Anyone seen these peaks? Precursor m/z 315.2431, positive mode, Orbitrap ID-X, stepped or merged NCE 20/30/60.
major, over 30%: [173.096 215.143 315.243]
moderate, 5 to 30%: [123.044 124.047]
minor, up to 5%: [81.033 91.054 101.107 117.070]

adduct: [M+H]+
formula: C20H30N2O
smiles: CN1CCN(CCCC(=O)c2ccc(C3CCCC3)cc2)CC1
name: 1-(4-cyclopentylphenyl)-4-(4-methyl-1-piperazinyl)-1-butanone
